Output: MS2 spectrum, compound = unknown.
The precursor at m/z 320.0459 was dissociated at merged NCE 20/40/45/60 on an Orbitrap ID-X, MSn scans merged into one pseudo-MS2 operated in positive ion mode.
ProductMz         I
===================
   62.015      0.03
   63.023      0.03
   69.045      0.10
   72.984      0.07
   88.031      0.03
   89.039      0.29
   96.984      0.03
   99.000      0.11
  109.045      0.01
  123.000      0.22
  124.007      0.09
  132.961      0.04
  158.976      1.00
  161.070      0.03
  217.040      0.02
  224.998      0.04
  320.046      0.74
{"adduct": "[M+H]+", "formula": "C14H11Cl2N5", "smiles": "Clc1ccc(CNc2cc(-n3ccnc3)ncn2)c(Cl)c1"}
